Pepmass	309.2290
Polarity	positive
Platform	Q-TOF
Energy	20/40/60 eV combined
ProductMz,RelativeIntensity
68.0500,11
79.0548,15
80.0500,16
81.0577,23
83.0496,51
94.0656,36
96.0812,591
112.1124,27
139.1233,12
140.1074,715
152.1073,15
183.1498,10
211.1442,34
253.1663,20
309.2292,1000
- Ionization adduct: [M+H]+
- Main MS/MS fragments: 140.1074 C8H14NO+, 96.0812 C6H10N+, 94.0656 C6H8N+, 83.0496 C5H7O+
- Mass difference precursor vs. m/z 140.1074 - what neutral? C8H15N3O
- Best-fit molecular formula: C16H28N4O2
- Please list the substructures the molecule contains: amide; tertiary amine; piperidine
- What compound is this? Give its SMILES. CC(NC(=O)CC1CCN(C)CC1)c1nc(C(C)(C)C)no1
